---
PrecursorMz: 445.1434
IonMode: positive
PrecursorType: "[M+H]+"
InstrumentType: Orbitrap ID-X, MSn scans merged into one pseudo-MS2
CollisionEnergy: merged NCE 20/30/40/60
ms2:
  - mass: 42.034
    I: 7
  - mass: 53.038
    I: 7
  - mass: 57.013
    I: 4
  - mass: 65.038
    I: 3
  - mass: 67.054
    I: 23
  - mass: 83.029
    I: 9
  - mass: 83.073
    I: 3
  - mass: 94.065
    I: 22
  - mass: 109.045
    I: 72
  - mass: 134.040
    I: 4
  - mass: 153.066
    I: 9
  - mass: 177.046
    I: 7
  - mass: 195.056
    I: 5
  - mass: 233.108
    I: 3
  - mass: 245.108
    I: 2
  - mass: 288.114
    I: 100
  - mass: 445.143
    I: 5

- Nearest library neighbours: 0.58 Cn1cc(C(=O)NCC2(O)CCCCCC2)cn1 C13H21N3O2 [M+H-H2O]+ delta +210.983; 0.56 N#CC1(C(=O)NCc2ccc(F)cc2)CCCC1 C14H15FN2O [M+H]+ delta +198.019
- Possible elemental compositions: C22H22ClFN4O3 (-0.7 ppm), C19H22F6O5 (-2.3 ppm), C17H25ClF4N4OS (-2.8 ppm), C18H23F3N6S2 (-3.7 ppm); 141 CHNOPSFCl formulas within 5 ppm
- What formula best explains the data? C22H22ClFN4O3
- Formula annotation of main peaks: 288.114 C15H15FN3O2+; 177.046 C9H6FN2O+; 109.045 C7H6F+; 94.065 C6H8N+; 67.054 C5H7+; 53.038 C4H5+; 42.034 C2H4N+
- Which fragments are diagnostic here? 109.045 = fluorobenzyl
- Deduced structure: COc1ccc(Cl)cc1NC(=O)N1CCCC(c2nnc(Cc3ccc(F)cc3)o2)C1
